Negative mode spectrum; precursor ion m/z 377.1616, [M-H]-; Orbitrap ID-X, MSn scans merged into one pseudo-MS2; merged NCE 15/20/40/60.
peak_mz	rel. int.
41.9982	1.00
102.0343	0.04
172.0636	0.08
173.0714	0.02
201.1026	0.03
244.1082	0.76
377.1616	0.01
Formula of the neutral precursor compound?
C21H22N4O3
Can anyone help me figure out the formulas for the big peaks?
244.1082 C13H14N3O2-, 201.1026 C12H13N2O-, 172.0636 C10H8N2O-, 102.0343 C7H4N-, 41.9982 CNO-
Which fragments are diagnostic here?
41.9982 = cyanate
Assigned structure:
CCOc1ncc(C)c2c1C(c1ccc(C#N)cc1OC)C(C(N)=O)=C(C)N2
Record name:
Finerenone
